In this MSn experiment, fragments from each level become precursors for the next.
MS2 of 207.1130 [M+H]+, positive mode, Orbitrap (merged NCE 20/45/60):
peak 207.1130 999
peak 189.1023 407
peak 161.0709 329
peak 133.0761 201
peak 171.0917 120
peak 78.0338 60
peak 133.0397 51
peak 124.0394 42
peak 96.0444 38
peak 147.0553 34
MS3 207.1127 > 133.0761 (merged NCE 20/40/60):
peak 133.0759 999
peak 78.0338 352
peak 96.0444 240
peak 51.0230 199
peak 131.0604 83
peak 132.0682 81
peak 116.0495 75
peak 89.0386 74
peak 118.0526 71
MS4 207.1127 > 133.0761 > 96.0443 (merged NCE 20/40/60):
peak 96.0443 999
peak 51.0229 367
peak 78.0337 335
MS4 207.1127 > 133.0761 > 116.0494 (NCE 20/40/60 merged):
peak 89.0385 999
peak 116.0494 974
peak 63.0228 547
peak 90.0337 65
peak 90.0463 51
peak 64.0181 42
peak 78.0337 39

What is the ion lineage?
C11H15N2O2+ -(C3H6O2)-> C8H9N2+ -(H3N)-> C8H6N+
- What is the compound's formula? C11H14N2O2
- What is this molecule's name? 2-Piperidinonicotinic acid
- Connectivity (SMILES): O=C(O)c1cccnc1N1CCCCC1
